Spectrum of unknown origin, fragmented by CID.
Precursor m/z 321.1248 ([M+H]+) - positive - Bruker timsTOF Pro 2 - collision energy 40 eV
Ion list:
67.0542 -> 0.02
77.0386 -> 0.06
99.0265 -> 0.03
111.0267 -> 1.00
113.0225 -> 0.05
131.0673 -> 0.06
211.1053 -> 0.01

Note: [M+H]+ assumed; M = 321.1248 - 1.0073 = 320.1175 Da.
Of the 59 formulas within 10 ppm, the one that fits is C14H19F3N2OS (+1.6 ppm, RDBE 5).
Peak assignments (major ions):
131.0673 C7H9F2+, loss of C7H11FN2OS
111.0267 C6H7S+, loss of C8H13F3N2O
77.0386 C6H5+, loss of C8H15F3N2OS
Interpreted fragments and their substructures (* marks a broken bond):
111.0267 *CCc1cccs1
Match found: C14H19F3N2OS / O=C(NCCc1cccs1)NC1CCC(C(F)(F)F)CC1
